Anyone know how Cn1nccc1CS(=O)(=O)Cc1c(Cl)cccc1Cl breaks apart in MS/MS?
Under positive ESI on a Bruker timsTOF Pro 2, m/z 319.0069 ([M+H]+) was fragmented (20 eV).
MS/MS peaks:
m/z (Th) | norm. int. | annotation
---: | ---: | ---:
319.0077 | 0.79 | C12H13Cl2N2O2S+
255.0457 | 0.39 | 
96.0689 | 1.00 | C5H8N2+
95.0612 | 0.35 | C5H7N2+
